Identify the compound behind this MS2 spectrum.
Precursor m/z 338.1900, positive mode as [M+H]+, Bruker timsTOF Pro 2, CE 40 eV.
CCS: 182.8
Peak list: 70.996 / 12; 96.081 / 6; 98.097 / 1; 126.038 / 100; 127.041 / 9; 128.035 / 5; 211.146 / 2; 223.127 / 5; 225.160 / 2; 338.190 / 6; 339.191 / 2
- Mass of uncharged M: 337.1824
- Annotated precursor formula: C17H28N3O2S+
- Which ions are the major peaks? 223.127 C12H19N2S+; 126.038 C6H8NS+; 96.081 C6H10N+
- The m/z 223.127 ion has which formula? C12H19N2S+
- The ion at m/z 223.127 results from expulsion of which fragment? C5H9NO2
- Molecular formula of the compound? C17H27N3O2S
- Ring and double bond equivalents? 6
- Identify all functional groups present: amide, tertiary amine, piperidine, thiazole
- Please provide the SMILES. CCc1nc(CN2CCC(CNC(=O)C3CCOC3)CC2)cs1
